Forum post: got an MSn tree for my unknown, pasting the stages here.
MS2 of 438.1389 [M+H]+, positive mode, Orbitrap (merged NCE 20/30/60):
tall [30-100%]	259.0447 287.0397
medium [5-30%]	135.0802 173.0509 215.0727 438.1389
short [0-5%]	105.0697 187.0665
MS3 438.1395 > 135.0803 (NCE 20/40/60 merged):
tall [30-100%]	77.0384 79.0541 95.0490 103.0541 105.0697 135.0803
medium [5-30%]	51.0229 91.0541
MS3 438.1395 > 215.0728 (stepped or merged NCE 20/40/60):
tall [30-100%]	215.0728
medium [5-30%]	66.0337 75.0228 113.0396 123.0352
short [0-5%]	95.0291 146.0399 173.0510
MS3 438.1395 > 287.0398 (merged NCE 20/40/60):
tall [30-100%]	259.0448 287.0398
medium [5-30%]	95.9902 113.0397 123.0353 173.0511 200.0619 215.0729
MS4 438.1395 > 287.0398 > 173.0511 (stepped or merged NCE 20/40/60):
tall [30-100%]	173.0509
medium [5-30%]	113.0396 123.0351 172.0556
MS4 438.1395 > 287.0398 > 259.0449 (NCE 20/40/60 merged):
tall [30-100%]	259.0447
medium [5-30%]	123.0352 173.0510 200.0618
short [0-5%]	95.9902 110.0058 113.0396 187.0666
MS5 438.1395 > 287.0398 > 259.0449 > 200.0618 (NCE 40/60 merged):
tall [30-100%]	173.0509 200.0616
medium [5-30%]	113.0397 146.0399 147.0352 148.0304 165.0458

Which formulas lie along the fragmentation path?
C22H21FN5O2S+ -(C13H10FN5OS)-> C9H11O+
C22H21FN5O2S+ -(C11H13NO2S)-> C11H8FN4+
C22H21FN5O2S+ -(C9H13NO)-> C13H8FN4OS+ -(CO)-> C12H8FN4S+ -(CHNS)-> C11H7FN3+
Question: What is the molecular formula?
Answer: C22H20FN5O2S
Question: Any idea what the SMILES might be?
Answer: COc1ccccc1CCNC(=O)CSc1nnc2ccc(-c3ccc(F)cc3)nn12
